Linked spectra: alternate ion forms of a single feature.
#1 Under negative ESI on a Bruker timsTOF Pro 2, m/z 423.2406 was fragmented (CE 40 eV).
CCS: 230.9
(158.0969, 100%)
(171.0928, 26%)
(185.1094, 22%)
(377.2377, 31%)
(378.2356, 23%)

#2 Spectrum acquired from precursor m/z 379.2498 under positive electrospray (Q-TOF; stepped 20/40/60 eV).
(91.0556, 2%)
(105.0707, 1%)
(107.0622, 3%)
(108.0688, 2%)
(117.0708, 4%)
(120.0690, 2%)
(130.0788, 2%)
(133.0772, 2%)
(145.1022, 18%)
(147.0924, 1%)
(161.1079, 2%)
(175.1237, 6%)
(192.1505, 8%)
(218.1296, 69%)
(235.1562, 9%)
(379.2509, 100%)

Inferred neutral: 378.2424 from 423.2406 as [M+HCOO]-, 378.2425 from 379.2498 as [M+H]+
FORMULA: C23H30N4O
FRAGMENTS: from the [M+H]+ precursor, 235.1562 C12H19N4O+, 218.1296 C12H16N3O+, 192.1505 C11H18N3+, 175.1237 C11H15N2+, 145.1022 C11H13+
NAME: 3-(3,3-dimethyl-2,3-dihydro-1H-inden-1-yl)-1-{[1-(pyridin-4-yl)piperidin-4-yl]methyl}urea
SMILES: CC1(C)CC(NC(=O)NCC2CCN(c3ccncc3)CC2)c2ccccc21
